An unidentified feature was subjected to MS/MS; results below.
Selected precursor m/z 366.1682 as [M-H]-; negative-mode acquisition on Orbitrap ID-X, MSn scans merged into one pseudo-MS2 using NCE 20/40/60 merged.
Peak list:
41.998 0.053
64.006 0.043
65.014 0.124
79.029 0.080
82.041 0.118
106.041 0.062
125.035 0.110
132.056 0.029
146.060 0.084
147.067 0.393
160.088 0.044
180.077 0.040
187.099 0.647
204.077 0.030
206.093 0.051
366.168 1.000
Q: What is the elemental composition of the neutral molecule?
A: C18H21N7O2
Q: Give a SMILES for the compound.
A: Cc1cc2c(N3CC4CN(c5cc(=O)n(C)c(=O)[nH]5)CC4C3)nccn2n1
